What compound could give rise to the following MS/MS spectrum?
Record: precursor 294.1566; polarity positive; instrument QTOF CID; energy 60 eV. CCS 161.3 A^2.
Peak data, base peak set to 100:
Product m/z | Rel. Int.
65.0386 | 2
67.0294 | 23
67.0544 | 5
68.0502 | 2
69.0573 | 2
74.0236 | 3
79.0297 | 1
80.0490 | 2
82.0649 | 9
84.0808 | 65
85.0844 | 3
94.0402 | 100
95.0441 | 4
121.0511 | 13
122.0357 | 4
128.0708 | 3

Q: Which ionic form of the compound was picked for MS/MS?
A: [M+H]+
Q: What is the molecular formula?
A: C13H19N5O3
Q: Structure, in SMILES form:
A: O(CC)C(=O)N1CCC(NC(=O)c2nccnc2N)CC1
Q: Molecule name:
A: ethyl 4-(3-aminopyrazine-2-amido)piperidine-1-carboxylate
